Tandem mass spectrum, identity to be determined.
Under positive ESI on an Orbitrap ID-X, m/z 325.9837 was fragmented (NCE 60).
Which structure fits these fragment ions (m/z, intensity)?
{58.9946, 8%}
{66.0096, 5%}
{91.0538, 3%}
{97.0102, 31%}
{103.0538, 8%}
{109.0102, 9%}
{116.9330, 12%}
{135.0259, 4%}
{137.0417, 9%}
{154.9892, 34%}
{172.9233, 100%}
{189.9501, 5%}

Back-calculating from [M+H]+, 325.9837 - 1.0073 yields a neutral mass of 324.9764 Da.
Elemental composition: C13H12BrNO2S, -2.4 ppm, RDBE 8.
Explaining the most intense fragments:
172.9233 C5H2BrO2+, loss of C8H11NS
137.0417 C8H9S+, loss of C5H4BrNO2
116.9330 C3H2Br+, loss of C10H11NO2S
109.0102 C6H5S+, loss of C7H8BrNO2
97.0102 C5H5S+, loss of C8H8BrNO2
Candidate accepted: O=C(NCC1(c2ccsc2)CC1)c1ccc(Br)o1, C13H12BrNO2S.
